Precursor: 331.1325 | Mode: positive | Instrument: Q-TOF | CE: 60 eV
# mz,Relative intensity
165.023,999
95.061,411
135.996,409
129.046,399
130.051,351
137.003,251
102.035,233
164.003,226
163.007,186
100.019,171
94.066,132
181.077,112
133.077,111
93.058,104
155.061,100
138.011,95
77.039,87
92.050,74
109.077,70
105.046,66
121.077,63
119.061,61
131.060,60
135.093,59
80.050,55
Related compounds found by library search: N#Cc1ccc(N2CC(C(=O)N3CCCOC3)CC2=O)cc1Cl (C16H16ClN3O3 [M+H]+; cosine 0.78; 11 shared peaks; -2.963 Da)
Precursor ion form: [M+H]+
Molecular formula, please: C17H19ClN4O
Looking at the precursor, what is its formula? C17H20ClN4O+
Structure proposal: COCC1CN(c2ccc(C#N)c(Cl)c2)CC1c1cnn(C)c1
